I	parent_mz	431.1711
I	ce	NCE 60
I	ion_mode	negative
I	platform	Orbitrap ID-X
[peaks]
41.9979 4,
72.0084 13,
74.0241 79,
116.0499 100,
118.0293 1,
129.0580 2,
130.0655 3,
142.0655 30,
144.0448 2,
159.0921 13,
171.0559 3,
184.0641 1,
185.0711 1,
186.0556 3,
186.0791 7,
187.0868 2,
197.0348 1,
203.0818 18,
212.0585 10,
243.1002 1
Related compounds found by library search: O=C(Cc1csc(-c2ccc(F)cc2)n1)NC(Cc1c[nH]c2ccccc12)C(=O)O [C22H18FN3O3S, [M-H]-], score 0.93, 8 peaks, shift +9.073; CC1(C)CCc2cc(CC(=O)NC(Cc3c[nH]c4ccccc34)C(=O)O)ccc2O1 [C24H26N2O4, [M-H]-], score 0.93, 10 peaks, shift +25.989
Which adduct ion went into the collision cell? [M-H]-
Neutral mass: 432.1798
Empirical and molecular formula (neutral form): C24H24N4O4
Precursor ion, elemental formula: C24H23N4O4-
Q: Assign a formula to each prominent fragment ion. 203.0818 C11H11N2O2-; 159.0921 C10H11N2-; 142.0655 C10H8N-; 116.0499 C8H6N-; 74.0241 C2H4NO2-
Which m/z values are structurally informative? 74.0241 = glycinate; 41.9979 = cyanate
What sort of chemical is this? Carboxylic acids and derivatives
In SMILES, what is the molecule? COc1ccc(-c2n[nH]c(C)c2CC(=O)NC(Cc2c[nH]c3ccccc23)C(=O)O)cc1
